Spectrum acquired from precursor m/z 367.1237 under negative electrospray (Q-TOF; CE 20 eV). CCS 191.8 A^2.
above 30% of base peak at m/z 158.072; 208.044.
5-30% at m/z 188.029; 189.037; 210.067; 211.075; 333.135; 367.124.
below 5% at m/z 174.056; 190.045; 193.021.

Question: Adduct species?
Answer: [M-H]-
Question: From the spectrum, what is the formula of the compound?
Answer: C19H20N4O2S
Question: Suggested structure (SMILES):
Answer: N(C(=O)C(C)SCc1nc(N)c2ccccc2n1)c1ccc(OC)cc1
Question: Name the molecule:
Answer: 2-{[(4-aminoquinazolin-2-yl)methyl]sulfanyl}-N-(4-methoxyphenyl)propanamide
